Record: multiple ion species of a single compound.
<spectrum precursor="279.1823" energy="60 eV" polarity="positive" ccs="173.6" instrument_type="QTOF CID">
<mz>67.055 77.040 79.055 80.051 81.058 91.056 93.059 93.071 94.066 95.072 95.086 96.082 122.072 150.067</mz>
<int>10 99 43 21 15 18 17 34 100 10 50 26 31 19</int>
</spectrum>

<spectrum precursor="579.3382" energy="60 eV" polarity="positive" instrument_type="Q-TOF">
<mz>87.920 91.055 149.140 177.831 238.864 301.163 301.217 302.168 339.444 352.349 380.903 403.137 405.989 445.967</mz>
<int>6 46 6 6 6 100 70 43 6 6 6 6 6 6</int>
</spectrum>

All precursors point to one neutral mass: 278.1750 from 279.1823 as [M+H]+, 278.1745 from 579.3382 as [2M+Na]+.
- Which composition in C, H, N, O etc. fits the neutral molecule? C14H22N4O2
- Annotate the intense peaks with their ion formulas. from the [M+H]+ precursor, 122.072 C6H8N3+, 95.086 C7H11+, 94.066 C6H8N+, 93.071 C7H9+, 79.055 C6H7+
- Identified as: N-[(2-hydroxycyclohexyl)methyl]-4,5,6,7-tetrahydro-1H-1,2,3-benzotriazole-5-carboxamide
- Molecular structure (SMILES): O=C(NCC1CCCCC1O)C1CCc2[nH]nnc2C1
